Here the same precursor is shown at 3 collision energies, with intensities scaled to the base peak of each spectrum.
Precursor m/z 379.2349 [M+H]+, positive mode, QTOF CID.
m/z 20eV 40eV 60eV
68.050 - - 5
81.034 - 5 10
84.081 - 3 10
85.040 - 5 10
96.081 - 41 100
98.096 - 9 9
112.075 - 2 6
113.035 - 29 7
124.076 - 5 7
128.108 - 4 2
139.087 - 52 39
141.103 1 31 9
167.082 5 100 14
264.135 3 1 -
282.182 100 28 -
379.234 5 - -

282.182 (C14H24N3O3+) is most intense at low collision energy but is overtaken by 96.081 (C6H10N+) at high collision energy.
1. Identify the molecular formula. C19H30N4O4
2. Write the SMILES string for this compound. CC1CN(CC2CCCN2CC(=O)NC(=O)NCc2ccco2)CC(C)O1
